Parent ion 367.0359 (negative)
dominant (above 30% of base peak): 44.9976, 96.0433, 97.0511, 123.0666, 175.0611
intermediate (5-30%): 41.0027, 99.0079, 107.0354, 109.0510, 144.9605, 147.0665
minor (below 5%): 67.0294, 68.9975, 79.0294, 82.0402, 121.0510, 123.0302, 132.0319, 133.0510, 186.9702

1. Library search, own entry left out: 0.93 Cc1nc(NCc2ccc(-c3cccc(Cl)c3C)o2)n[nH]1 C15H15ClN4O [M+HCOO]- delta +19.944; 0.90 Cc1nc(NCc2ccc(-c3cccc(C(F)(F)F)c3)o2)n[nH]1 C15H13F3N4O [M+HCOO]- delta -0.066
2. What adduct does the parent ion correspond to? [M+HCOO]-
3. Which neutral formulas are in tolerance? C17H10ClF3O (+1.5 ppm), C12H10N4O5S (+1.6 ppm), C11H12ClFN2O6 (+2.8 ppm), C10H17Cl2FO6 (-2.9 ppm), C14H12Cl2N4O (-3.5 ppm); 54 CHNOPSFCl formulas within 5 ppm
4. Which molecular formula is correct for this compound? C14H12Cl2N4O
5. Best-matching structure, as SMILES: Cc1nc(NCc2ccc(-c3cc(Cl)cc(Cl)c3)o2)n[nH]1
6. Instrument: Orbitrap ID-X
7. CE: 60% (normalized)
